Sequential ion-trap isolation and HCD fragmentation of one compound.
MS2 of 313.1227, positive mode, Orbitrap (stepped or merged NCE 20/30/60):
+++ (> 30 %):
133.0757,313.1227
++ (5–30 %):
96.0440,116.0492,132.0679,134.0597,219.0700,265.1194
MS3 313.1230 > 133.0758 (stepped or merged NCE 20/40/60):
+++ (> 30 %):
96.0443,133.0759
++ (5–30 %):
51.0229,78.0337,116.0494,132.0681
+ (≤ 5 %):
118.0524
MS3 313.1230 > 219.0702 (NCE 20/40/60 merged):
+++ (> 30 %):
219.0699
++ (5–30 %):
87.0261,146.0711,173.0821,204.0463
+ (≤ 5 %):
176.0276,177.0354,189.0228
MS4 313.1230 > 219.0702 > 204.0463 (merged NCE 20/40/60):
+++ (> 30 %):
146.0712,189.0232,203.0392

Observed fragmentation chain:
C15H17N6S+ -(C7H8N4S)-> C8H9N2+
C15H17N6S+ -(C5H6N2)-> C10H11N4S+ -(CH3)-> C9H8N4S+
Adduct: [M+H]+
Formula: C15H16N6S
Smiles: CSc1ncc(C#N)c(N(C)C2CN(c3ccccn3)C2)n1
Name: 4-{methyl[1-(pyridin-2-yl)azetidin-3-yl]amino}-2-(methylsulfanyl)pyrimidine-5-carbonitrile
